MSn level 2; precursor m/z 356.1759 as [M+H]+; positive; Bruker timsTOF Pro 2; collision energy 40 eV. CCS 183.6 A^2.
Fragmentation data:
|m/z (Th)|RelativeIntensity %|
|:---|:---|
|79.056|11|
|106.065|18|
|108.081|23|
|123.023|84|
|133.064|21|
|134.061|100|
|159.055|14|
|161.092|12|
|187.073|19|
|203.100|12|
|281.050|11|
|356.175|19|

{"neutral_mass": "355.1696", "fragments": "161.092 C9H11N3+; 159.055 C9H7N2O+; 108.081 C7H10N+; 106.065 C7H8N+", "formula": "C20H22FN3O2", "rdbe": "11", "smiles": "Cc1cncc(C(=O)N2CCCN(C(=O)Cc3cccc(F)c3)CC2)c1"}
